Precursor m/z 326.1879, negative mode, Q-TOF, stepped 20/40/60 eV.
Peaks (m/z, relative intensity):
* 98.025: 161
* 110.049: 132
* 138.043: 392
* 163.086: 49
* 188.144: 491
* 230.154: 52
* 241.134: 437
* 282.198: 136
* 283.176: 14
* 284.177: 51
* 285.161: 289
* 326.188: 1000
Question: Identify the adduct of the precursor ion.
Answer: [M-H]-
Question: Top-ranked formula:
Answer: C19H25N3O2
Question: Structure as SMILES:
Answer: Cc1noc(C)c1NC(=O)N1CCCC(C)(c2ccccc2)CC1
